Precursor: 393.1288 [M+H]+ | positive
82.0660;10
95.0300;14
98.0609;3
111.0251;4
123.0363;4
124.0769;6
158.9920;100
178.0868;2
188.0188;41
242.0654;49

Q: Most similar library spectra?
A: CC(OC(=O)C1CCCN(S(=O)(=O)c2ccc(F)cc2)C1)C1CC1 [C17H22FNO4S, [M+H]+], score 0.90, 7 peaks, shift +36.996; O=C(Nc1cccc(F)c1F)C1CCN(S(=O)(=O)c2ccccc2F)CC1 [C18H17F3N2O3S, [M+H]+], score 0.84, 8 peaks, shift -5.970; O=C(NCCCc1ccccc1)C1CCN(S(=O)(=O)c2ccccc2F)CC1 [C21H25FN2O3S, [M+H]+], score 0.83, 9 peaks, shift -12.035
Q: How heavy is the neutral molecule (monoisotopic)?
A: 392.1206
Q: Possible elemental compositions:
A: C11H21Cl2F3N8 (-0.8 ppm), C19H21FN2O4S (+2.3 ppm), C15H30Cl2O5S (+6.2 ppm), C19H24ClF3OS (+6.8 ppm), C17H21ClN6OS (+7.4 ppm); 160 CHNOPSFCl formulas within 10 ppm
Q: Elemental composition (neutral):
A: C19H21FN2O4S
Q: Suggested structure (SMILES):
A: COc1cccc(NC(=O)C2CCN(S(=O)(=O)c3ccccc3F)CC2)c1
Q: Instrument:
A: Bruker timsTOF Pro 2
Q: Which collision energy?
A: 40 eV
Q: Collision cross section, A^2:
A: 187.7
